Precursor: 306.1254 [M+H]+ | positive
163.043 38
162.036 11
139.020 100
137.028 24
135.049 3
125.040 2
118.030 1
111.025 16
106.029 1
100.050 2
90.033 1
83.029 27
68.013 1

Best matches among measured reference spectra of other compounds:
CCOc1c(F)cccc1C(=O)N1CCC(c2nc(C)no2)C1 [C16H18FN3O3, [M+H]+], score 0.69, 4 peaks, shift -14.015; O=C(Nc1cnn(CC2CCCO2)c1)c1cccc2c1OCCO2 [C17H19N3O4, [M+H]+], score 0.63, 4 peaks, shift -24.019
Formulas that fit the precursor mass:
C8H16FN9OS (-0.4 ppm), C15H16FN3O3 (+1.8 ppm), C15H16F5N (-7.1 ppm); 41 CHNOPSFCl formulas within 10 ppm
What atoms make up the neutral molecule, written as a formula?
C15H16FN3O3
Annotated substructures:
amide, phenol, benzene ring, aryl fluoride
Annotated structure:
O=C(Cc1noc(-c2ccc(O)cc2F)n1)NC1CCCC1
MS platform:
Bruker timsTOF Pro 2
Which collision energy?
60 eV
Collision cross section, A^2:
173.8
